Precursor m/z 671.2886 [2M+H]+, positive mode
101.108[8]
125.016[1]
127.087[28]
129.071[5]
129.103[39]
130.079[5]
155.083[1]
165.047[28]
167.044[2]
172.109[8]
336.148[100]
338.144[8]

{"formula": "C17H22ClN3O2", "smiles": "CCN1CCN(C(=O)NC2CC(c3ccc(Cl)cc3)C2)CC1=O", "instrument": "Bruker timsTOF Pro 2", "collision_energy": "stepped 20/40/60 eV", "ccs": "255.9"}
